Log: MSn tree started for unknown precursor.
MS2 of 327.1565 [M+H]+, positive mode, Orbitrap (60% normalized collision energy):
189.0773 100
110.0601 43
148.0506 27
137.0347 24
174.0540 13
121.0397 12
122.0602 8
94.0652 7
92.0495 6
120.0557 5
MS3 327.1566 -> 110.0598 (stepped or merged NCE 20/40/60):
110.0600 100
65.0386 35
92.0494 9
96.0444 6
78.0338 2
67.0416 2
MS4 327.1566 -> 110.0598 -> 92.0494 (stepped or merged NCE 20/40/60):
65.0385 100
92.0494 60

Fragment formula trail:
C16H19N6O2+ -(C10H11N5O)-> C6H8NO+ -(H2O)-> C6H6N+
MolecularFormula: C16H18N6O2
Identify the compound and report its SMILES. COc1ncccc1CNC(=O)Nc1cnc2c(c1)c(C)nn2C
